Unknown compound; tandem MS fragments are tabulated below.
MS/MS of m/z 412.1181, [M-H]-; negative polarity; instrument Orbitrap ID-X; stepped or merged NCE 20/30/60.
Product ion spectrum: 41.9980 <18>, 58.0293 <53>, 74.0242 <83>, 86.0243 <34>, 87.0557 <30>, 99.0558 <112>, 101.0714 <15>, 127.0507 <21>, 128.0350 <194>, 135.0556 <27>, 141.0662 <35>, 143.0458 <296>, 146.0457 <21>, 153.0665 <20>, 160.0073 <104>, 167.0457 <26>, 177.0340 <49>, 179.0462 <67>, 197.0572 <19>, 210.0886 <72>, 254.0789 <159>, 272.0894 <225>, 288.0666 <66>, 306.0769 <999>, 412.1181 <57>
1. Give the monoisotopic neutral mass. 413.1257
2. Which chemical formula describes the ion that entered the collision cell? C17H22N3O7S-
3. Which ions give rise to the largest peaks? 306.0769 C10H16N3O6S-, 272.0894 C10H14N3O6-, 143.0458 C5H7N2O3-, 128.0350 C5H6NO3-, 99.0558 C4H7N2O-
4. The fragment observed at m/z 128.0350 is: C5H6NO3-
5. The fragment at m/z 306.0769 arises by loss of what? C7H6O
6. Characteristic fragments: 74.0242 = glycinate
7. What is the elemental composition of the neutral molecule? C17H23N3O7S
8. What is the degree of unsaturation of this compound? 8
9. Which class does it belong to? Carboxylic acids and derivatives
10. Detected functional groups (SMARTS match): carboxylic acid, amide, phenol, primary amine, thioether, benzene ring
11. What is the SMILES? C(NC(=O)C(CSCc1ccc(O)cc1)NC(=O)CCC(N)C(=O)O)C(=O)O
12. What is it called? S-(4-Hydroxybenzyl)glutathione
